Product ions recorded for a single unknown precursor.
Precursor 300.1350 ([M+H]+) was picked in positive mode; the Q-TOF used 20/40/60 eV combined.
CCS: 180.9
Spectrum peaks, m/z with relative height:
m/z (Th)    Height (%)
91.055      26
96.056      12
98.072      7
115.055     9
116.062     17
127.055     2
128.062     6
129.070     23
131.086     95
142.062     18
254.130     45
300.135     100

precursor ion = C16H18N3O3+
neutral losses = CH2O2 (formic acid (or H2O + CO)) to 254.130
formula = C16H17N3O3
rdbe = 10
smiles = O=C(O)Cn1cc(NC(=O)Cc2ccc3c(c2)CCC3)cn1
name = 2-{4-[2-(2,3-dihydro-1H-inden-5-yl)acetamido]-1H-pyrazol-1-yl}acetic acid
